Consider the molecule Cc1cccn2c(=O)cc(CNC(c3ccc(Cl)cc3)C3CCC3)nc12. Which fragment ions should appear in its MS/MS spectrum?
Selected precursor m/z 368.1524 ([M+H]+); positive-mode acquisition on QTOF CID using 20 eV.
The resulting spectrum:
125.0156 ... 0.348; 179.0630 ... 0.655; 190.0979 ... 1.000; 368.1532 ... 0.121
